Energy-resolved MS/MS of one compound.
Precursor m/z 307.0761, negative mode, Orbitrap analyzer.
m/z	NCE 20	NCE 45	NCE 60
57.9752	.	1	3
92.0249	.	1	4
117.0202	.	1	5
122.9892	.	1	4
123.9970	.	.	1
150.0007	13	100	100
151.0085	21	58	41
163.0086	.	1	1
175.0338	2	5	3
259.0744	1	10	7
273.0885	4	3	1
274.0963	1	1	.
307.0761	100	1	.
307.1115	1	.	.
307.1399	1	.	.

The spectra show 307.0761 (C15H11N6S-) as the strongest signal at low energy, with 150.0007 (C5H2N4S-) taking its place at high energy.
ADDUCT: [M-H]-
FRAGMENTS: 151.0085 C5H3N4S-, 150.0007 C5H2N4S-
FORMULA: C15H12N6S
NAME: 2-methyl-3-[(9H-purin-6-ylsulfanyl)methyl]quinoxaline
SMILES: Cc1nc2ccccc2nc1CSc1ncnc2nc[nH]c12
